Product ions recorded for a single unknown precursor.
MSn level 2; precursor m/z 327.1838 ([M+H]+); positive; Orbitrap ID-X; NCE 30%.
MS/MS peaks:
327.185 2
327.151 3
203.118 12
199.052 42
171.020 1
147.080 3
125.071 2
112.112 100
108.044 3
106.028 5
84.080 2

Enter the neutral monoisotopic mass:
326.1761
Precursor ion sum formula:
C17H28ClN2O2+
Which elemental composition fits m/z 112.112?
C7H14N+
Which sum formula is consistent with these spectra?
C17H27ClN2O2
How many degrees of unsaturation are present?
5
Resolved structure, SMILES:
CCOc1cc(CNCC2CCCN2CC)cc(Cl)c1OC
